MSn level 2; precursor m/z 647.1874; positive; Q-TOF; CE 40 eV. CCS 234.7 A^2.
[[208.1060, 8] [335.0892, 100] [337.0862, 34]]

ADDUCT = [2M+Na]+
NEUTRAL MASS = 312.0989
FORMULA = C13H17ClN4O3
RDBE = 7
SMILES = CNC(=O)C1CCCN1C(=O)CNC(=O)c1cc(Cl)c[nH]1
